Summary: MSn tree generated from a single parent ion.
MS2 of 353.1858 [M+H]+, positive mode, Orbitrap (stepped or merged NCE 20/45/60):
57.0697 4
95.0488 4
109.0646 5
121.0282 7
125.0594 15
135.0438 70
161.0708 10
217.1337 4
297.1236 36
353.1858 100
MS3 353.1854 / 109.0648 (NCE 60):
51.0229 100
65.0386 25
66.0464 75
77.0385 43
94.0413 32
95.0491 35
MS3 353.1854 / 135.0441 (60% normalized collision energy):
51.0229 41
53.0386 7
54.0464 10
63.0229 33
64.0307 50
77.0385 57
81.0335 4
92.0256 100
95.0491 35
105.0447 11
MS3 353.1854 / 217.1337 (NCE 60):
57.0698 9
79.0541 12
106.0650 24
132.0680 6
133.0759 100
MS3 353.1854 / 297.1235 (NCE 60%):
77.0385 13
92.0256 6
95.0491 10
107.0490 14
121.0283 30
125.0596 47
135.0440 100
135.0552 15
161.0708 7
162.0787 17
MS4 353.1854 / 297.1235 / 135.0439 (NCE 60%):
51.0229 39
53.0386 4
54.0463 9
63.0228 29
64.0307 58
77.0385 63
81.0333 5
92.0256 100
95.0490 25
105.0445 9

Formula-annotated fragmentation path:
C21H25N2O3+, minus C14H16N2O2 gives C7H9O+
C21H25N2O3+, minus C13H18N2O gives C8H7O2+
C21H25N2O3+, minus C8H8O2 gives C13H17N2O+
C21H25N2O3+, minus C4H8 gives C17H17N2O3+, minus C9H10N2O gives C8H7O2+
Formula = C21H24N2O3
Smiles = COc1cccc(C(=O)Nc2ccc3c(c2)CCC(=O)N3CC(C)C)c1
